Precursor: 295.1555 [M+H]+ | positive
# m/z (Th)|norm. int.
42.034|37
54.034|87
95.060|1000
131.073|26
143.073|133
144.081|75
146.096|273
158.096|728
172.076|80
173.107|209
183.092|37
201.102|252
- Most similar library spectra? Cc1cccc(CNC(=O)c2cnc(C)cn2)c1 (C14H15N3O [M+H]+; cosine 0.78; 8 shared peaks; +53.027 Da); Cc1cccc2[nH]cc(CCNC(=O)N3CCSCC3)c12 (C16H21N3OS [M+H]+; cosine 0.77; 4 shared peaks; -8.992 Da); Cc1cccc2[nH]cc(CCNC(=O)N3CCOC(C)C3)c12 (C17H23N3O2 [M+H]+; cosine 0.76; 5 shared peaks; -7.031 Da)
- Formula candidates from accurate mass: C17H18N4O (+0.6 ppm), C9H19F5N4O (+1.1 ppm), C14H27FOS2 (-1.7 ppm), C9H22N6O3S (+2.8 ppm); 9 CHNOPSFCl formulas within 5 ppm
- What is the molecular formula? C17H18N4O
- Structural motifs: lactam; benzene ring; indole; imidazole
- Structure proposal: Cc1[nH]cnc1CN1CCc2c(c3ccccc3n2C)C1=O
- Chemical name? alosetron
- MS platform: Orbitrap ID-X
- CE: NCE 60
